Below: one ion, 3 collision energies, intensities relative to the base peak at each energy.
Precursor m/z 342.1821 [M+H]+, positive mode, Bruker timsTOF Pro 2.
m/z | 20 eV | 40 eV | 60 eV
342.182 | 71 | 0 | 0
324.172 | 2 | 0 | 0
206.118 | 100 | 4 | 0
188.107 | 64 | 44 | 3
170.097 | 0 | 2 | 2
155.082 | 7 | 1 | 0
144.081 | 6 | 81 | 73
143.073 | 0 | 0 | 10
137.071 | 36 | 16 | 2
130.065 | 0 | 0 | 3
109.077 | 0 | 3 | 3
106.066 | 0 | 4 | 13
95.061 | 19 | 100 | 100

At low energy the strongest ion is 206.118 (C12H16NO2+), but at high energy 95.061 (C5H7N2+) outgrows it.
{"formula": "C19H23N3O3", "smiles": "Cn1cc(CCC(=O)N2CC(CCC(=O)O)Cc3ccccc32)cn1"}
